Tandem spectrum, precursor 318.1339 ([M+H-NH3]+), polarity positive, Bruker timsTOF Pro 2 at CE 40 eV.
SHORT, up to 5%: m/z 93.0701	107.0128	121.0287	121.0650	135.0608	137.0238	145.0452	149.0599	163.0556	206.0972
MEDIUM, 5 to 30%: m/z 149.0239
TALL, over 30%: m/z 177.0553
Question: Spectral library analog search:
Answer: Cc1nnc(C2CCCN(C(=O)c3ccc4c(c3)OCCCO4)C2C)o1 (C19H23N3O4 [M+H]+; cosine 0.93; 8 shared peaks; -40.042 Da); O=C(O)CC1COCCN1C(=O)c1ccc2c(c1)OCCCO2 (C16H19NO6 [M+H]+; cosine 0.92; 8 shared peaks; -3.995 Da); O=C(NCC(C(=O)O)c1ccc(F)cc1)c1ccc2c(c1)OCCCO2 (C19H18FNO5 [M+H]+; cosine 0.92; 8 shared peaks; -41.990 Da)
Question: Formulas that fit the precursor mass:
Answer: C17H22N2O5 (+0.9 ppm), C14H26ClF3O3 (+2.7 ppm), C10H25ClF2N6S (+4.1 ppm), C17H22F4O2 (-7.2 ppm), C16H23N4O2P (-8.1 ppm); 50 CHNOPSFCl formulas within 10 ppm
Question: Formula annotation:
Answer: C17H22N2O5
Question: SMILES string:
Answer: COCC1(C(N)=O)CCCN1C(=O)c1ccc2c(c1)OCCCO2
